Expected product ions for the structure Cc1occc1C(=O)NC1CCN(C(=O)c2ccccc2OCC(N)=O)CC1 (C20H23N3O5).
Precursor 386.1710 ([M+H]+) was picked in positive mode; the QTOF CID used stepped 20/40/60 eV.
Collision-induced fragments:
93.0344 <5> 109.0292 <17> 121.0292 <100> 150.0558 <12> 178.0505 <17> 209.1292 <30> 341.1507 <6> 386.1721 <30>
